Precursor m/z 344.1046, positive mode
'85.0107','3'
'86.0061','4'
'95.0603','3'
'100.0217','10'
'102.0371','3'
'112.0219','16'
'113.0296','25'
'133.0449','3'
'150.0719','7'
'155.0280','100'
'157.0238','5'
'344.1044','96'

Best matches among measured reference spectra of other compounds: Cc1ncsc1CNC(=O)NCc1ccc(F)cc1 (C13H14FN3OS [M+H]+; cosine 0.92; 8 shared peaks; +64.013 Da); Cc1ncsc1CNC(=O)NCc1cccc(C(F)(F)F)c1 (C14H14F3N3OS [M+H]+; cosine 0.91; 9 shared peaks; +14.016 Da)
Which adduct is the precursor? [M+H]+
Formulas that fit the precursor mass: C15H16F3N3OS (+2.1 ppm), C10H11F2N9O3 (+5.9 ppm), C16H17F3NO2P (+7.1 ppm); 82 CHNOPSFCl formulas within 10 ppm
Molecular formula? C15H16F3N3OS
Identify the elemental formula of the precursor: C15H17F3N3OS+
Detected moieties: urea; benzene ring; thiazole; trifluoromethyl
Structure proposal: Cc1ncsc1CNC(=O)NCCc1ccccc1C(F)(F)F
Which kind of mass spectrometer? Bruker timsTOF Pro 2
Collision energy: 20/40/60 eV combined
CCS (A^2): 173.2
